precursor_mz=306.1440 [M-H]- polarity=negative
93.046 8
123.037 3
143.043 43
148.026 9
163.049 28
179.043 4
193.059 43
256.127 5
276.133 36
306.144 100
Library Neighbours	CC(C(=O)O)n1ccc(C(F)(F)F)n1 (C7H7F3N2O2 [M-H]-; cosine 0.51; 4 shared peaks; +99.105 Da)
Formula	C13H20F3N3O2
Name	2-[4-(2-hydroxyethyl)-3-(trifluoromethyl)-1H-pyrazol-1-yl]-N-(2-methylbutan-2-yl)acetamide
Smiles	CCC(C)(C)NC(=O)Cn1cc(CCO)c(C(F)(F)F)n1
Instrument	Bruker timsTOF Pro 2
Collision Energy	20 eV
Ccs	169.2
